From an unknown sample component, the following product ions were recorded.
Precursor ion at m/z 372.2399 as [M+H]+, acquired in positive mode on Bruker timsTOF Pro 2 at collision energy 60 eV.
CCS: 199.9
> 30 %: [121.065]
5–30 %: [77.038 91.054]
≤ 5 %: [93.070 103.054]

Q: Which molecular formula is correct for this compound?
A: C20H29N5O2
Q: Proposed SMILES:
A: CCCOc1ccc(CNC(=O)N2CCCC(Cn3ccnn3)C2)c(C)c1
